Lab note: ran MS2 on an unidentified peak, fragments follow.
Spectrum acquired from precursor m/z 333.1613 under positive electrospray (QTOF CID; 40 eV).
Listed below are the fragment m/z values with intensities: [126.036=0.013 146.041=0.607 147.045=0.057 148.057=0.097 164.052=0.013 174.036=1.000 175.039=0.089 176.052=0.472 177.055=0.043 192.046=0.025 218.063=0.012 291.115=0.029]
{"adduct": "[M+H]+", "formula": "C18H21FN2O3", "smiles": "CC(C)OCC1CN(C(=O)c2cnc3ccc(F)cc3c2)CCO1"}
